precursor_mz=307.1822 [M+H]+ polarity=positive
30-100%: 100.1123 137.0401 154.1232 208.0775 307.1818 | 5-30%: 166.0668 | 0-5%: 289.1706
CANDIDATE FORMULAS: C17H23FN2O2 (+1.9 ppm), C7H21F3N8O2 (+3.2 ppm), C17H26N2OS (-5.4 ppm), C20H22N2O (+5.6 ppm), C12H26N4O3S (+7.7 ppm); 18 CHNOPSFCl formulas within 10 ppm
FORMULA: C17H23FN2O2
PRECURSOR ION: C17H24FN2O2+
SMILES: Cc1ccc(F)cc1C(=O)NCCC(=O)N1CCCCCC1
INSTRUMENT: Bruker timsTOF Pro 2
COLLISION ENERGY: 20 eV
CCS: 175.5
